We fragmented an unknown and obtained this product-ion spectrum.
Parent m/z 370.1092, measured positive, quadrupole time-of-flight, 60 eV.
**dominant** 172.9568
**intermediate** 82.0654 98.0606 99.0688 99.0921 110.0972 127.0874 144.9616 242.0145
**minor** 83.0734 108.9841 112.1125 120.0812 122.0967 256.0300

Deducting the [M+H]+ adduct from the precursor gives 370.1092 - 1.0073 = 369.1019 Da.
Accurate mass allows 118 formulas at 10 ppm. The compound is C17H21Cl2N3O2 (+2.3 ppm, 8 rings plus double bonds).
Working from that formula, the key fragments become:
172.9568 C7H3Cl2O+, loss of C10H19N3O
144.9616 C6H3Cl2+, loss of C11H19N3O2
127.0874 C6H11N2O+, loss of C11H11Cl2NO
110.0972 C7H12N+, loss of C10H10Cl2N2O2
99.0921 C5H11N2+, loss of C12H11Cl2NO2
Give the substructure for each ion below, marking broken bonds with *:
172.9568 *C(=O)c1cc(Cl)ccc1Cl
144.9616 *c1cc(Cl)ccc1Cl
99.0921 *NC1CCN(*)CC1
Identified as 2,5-dichloro-N-[1-(1-methyl-2-oxopyrrolidin-3-yl)piperidin-4-yl]benzamide (C17H21Cl2N3O2); SMILES: CN1CCC(N2CCC(NC(=O)c3cc(Cl)ccc3Cl)CC2)C1=O
Why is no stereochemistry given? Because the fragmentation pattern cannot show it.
